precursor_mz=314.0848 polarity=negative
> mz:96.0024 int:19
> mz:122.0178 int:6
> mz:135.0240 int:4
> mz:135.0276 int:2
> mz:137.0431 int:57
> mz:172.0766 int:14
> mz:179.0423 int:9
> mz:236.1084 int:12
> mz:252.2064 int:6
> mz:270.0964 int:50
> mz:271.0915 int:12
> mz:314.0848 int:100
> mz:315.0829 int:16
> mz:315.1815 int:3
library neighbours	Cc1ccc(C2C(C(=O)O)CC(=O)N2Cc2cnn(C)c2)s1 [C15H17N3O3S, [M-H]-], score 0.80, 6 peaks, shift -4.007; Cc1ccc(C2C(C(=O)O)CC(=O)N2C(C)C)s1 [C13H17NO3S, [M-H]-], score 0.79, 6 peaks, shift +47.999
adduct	[M-H]-
formula	C17H17NO3S
fragments	270.0964 C16H16NOS-; 179.0423 C9H9NOS-; 172.0766 C11H10NO-; 137.0431 C8H9S-; 96.0024 C5H4S-
rdbe	10
smiles	s1c(C)ccc1C1CC1C(=O)NCc1cccc(C(=O)O)c1
instrument	Bruker timsTOF Pro 2
collision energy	20/40/60 eV combined
ccs	200.7
